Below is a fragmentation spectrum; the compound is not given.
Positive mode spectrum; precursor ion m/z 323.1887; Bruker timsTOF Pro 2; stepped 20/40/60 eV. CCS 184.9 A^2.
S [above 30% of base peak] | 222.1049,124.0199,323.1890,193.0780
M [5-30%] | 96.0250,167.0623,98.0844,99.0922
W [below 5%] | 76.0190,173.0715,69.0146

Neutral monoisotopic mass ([M+H]+): 323.1887 - 1.0073 = 322.1814 Da
Mass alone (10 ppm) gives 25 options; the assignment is C16H23FN4O2, error +2.9 ppm, RDBE 7.
Here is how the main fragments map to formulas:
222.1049 C11H13FN3O+, loss of C5H11NO
193.0780 C10H10FN2O+, loss of C6H14N2O
167.0623 C8H8FN2O+, loss of C8H16N2O
124.0199 C6H3FNO+, loss of C10H21N3O
96.0250 C5H3FN+, loss of C11H21N3O2
Explained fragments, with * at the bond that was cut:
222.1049 *CN1CCN(C(=O)c2ccncc2F)CC1
193.0780 *CCN(CC*)C(=O)c1ccncc1F
124.0199 *C(=O)c1ccncc1F
96.0250 *c1ccncc1F
The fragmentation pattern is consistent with CCC(C)NC(=O)CN1CCN(C(=O)c2ccncc2F)CC1, formula C16H23FN4O2.
